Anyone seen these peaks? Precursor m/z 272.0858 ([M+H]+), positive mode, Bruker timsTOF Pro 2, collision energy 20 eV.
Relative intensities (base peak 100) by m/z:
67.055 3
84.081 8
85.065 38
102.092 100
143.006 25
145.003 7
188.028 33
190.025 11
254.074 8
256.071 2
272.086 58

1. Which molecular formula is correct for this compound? C13H15ClFNO2
2. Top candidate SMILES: O=C(Cc1c(F)cccc1Cl)NCC1CCCO1
3. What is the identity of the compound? 2-(2-chloro-6-fluorophenyl)-N-[(oxolan-2-yl)methyl]acetamide
